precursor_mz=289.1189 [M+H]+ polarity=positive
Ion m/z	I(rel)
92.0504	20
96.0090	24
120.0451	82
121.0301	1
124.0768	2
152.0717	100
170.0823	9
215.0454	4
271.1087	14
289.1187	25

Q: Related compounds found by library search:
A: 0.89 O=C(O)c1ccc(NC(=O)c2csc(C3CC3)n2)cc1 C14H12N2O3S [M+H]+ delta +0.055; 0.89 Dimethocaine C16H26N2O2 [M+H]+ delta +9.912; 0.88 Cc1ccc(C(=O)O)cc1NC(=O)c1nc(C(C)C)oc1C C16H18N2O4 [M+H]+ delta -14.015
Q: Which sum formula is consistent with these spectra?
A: C15H16N2O4
Q: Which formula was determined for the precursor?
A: C15H17N2O4+
Q: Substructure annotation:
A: carboxylic acid, amide, benzene ring
Q: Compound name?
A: 3-(2-tert-butyl-1,3-oxazole-4-amido)benzoic acid
Q: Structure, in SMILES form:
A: CC(C)(C)c1nc(C(=O)Nc2cccc(C(=O)O)c2)co1
Q: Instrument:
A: Bruker timsTOF Pro 2
Q: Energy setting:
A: stepped 20/40/60 eV
